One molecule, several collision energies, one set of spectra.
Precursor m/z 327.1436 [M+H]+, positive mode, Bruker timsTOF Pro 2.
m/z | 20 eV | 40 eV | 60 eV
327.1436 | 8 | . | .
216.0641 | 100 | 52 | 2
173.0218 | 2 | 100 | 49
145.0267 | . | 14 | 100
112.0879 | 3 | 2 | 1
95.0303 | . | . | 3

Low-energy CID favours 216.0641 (C10H9F3NO+), whereas high-energy CID favours 145.0267 (C7H4F3+).
formula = C15H17F3N4O
smiles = CC(C)c1nncn1CCNC(=O)c1ccc(C(F)(F)F)cc1
